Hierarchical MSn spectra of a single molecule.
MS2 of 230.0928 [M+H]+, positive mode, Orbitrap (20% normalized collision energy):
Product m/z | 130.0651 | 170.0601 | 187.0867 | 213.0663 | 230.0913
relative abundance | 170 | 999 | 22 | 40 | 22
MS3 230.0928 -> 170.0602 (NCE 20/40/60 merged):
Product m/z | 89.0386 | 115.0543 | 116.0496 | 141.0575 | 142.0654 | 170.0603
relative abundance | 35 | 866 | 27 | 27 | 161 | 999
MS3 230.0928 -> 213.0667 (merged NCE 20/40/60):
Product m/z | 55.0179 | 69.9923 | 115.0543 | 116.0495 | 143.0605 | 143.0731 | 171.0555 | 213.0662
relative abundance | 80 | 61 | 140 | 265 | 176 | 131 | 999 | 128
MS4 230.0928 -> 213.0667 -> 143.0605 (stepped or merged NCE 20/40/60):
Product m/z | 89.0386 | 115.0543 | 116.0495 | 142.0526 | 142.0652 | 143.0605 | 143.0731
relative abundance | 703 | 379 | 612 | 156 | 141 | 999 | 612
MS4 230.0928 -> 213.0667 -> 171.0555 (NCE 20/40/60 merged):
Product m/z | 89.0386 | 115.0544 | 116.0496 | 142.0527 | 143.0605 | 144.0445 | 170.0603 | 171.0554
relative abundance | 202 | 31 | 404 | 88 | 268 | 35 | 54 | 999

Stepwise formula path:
C12H12N3O2+ -(CH4N2O)-> C11H8NO+
C12H12N3O2+ -(H3N)-> C12H9N2O2+ -(C2H2O)-> C10H7N2O+
Formula: C12H11N3O2
Class: Organoheterocyclic compounds > Indoles and derivatives > Indoles
Smiles: NC1=NC(=O)C(Cc2c[nH]c3ccccc23)O1
Name: (5R)-2-imino-5-(1H-indol-3-ylmethyl)-5H-1,3-oxazol-4-ol
